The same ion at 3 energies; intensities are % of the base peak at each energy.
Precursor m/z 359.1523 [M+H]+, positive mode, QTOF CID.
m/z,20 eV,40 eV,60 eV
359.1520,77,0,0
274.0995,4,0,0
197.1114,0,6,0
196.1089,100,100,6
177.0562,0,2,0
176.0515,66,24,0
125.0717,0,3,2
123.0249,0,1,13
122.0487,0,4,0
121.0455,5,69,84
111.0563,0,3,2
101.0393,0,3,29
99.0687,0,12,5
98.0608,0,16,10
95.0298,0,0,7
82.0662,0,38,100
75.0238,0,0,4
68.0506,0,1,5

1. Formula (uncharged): C18H19FN4O3
2. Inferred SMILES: Cn1cc(OC2CN(Cc3ncc(-c4cccc(F)c4)o3)CC2O)cn1
